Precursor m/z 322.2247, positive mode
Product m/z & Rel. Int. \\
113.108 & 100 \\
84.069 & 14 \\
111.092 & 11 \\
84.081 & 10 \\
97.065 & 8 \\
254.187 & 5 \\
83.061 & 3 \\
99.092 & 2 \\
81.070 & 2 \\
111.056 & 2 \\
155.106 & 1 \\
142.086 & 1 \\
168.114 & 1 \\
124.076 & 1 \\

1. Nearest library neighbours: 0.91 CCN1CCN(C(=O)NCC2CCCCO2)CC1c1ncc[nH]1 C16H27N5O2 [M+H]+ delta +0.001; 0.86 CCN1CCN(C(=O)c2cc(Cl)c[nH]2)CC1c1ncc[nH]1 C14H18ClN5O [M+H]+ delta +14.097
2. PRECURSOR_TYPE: [M+H]+
3. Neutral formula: C16H27N5O2
4. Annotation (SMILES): CCN1CCN(C(=O)NCCC2CCCO2)CC1c1ncc[nH]1
5. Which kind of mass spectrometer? Bruker timsTOF Pro 2
6. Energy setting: 40 eV
7. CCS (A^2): 177.8
